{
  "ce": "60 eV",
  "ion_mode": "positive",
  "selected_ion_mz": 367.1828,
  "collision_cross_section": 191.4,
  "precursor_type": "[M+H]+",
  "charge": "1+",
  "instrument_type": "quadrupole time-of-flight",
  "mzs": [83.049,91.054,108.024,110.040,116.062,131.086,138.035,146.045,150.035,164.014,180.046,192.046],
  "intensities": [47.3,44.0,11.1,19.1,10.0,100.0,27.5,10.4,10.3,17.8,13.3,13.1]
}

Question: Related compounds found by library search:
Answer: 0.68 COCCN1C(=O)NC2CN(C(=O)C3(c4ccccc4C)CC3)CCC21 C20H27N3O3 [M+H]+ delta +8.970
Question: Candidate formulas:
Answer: C12H24F2N8OS (-1.8 ppm), C22H23FN2O2 (+3.2 ppm), C14H28ClFN6S (-3.7 ppm), C20H31O2PS (-7.4 ppm); 60 CHNOPSFCl formulas within 10 ppm
Question: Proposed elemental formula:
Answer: C22H23FN2O2
Question: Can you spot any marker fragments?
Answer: 91.054 = benzyl/tropylium
Question: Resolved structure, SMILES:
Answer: CC1CC1C(=O)Nc1ccc(F)cc1C(=O)NC1CCc2ccccc2C1
